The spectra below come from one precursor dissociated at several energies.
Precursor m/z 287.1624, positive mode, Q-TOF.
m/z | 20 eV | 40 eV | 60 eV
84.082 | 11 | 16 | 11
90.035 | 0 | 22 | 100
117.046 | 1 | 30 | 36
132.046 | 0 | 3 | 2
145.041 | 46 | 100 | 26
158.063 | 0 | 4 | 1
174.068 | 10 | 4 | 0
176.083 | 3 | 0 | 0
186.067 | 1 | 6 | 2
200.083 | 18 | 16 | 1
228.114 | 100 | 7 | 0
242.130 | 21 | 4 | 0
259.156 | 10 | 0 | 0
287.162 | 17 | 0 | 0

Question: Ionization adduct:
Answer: [M+H]+
Question: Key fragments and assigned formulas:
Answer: 90.035 C6H4N+; 84.082 C5H10N+
Question: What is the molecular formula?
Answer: C14H18N6O
Question: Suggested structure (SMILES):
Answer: CNC1CCCN(C(=O)c2ccccc2-n2cnnn2)C1
